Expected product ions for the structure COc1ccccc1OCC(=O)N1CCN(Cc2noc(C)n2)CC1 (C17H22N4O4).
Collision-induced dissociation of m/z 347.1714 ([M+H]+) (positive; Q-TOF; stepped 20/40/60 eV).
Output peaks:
69.0448 (3) C3H5N2+, 70.0652 (8) C4H8N+, 77.0387 (3) C6H5+, 82.0651 (4) C5H8N+, 84.0683 (5) C4H8N2+, 97.0762 (11) C5H9N2+, 99.0920 (8) C5H11N2+, 109.0648 (2) C7H9O+, 111.0921 (5) C6H11N2+, 112.0995 (3) C6H12N2+, 121.0288 (6) C7H5O2+, 122.0366 (25) C5H4N3O+, 124.0510 (5) C5H6N3O+, 125.0711 (3) C6H9N2O+, 137.0602 (12) C8H9O2+, 139.0849 (2) C7H11N2O+, 140.0950 (2) C7H12N2O+, 208.0975 (4) C11H14NO3+, 263.1395 (100) C14H19N2O3+, 347.1718 (26) C17H23N4O4+
